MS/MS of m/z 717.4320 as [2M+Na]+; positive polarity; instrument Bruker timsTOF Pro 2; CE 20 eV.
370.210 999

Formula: C19H29N3O3
